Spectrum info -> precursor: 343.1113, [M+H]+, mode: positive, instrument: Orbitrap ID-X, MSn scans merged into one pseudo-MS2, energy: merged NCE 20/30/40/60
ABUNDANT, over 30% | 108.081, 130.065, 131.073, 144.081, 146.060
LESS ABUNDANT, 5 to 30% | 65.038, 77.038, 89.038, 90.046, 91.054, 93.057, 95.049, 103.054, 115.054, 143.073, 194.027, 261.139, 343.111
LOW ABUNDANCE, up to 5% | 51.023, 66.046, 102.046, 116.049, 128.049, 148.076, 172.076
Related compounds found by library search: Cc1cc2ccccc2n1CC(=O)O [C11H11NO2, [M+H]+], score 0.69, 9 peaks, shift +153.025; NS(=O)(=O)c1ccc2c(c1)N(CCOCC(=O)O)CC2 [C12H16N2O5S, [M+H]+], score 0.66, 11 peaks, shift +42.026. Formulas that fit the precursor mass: C18H18N2O3S (+0.6 ppm), C13H21F2O6P (-1.0 ppm), C16H20F2N2S2 (+1.2 ppm), C18H16ClFN4 (-2.1 ppm), C15H22ClF3OS (+2.4 ppm); 45 CHNOPSFCl formulas within 5 ppm. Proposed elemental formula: C18H18N2O3S. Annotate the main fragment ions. 131.073 C9H9N+; 130.065 C9H8N+; 108.081 C7H10N+. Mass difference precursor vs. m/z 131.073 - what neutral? C9H10NO3S. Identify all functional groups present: amide, sulfone, benzene ring, indole. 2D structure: Cc1ccc(NC(=O)CS(=O)(=O)c2cn(C)c3ccccc23)cc1.
